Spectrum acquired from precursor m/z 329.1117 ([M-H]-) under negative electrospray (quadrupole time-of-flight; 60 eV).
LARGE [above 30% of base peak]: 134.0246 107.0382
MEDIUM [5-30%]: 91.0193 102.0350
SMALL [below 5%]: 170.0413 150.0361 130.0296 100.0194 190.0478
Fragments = 134.0246 C7H4NO2-; 107.0382 C6H5NO-; 91.0193 C6H3O-
Formula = C15H17F3N2O3
Rdbe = 7
Smiles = CN1C(=O)CCCC1C(=O)Nc1cccc(OCC(F)(F)F)c1
Name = 1-methyl-6-oxo-N-[3-(2,2,2-trifluoroethoxy)phenyl]piperidine-2-carboxamide
